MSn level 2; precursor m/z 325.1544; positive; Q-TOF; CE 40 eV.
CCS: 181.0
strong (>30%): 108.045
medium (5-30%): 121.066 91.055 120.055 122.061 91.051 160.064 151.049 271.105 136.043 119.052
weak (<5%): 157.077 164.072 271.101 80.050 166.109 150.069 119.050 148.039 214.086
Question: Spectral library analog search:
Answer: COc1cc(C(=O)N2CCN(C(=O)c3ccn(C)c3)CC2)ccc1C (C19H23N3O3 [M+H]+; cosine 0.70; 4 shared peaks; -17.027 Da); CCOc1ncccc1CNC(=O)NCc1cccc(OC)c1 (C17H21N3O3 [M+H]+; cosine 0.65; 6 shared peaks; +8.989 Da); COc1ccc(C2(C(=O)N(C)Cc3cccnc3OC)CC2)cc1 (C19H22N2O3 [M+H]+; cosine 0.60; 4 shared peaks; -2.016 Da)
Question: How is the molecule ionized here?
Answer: [M+H]+
Question: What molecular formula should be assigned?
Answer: C19H20N2O3
Question: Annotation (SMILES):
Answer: O=C(NCc1ccc(OCC2CC2)nc1)C1Cc2ccccc2O1
